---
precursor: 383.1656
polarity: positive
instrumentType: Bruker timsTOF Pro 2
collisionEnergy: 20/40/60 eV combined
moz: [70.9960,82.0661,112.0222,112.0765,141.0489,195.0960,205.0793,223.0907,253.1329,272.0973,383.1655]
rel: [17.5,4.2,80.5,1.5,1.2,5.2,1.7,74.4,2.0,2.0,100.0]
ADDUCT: [M+H]+
PRECURSOR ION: C19H23N6OS+
FRAGMENTS: 223.0907 C11H15N2OS+; 195.0960 C10H15N2S+; 112.0222 C5H6NS+
FORMULA: C19H22N6OS
RDBE: 12
SMILES: Cc1nc(CN2CCC(C(=O)Nc3ccc(-n4nccn4)cc3)CC2)cs1
